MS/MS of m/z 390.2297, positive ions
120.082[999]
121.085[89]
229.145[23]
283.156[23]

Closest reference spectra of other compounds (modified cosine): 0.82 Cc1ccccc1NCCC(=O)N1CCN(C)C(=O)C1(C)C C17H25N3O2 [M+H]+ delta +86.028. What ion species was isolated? [M+H]+. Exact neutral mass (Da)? 389.2216. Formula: C23H27N5O. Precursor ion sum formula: C23H28N5O+. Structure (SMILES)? CN(CCC(=O)Nc1cccc(-c2nnc3n2CCCCC3)c1)c1ccccc1. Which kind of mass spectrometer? Bruker timsTOF Pro 2. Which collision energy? 40 eV. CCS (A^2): 198.4.
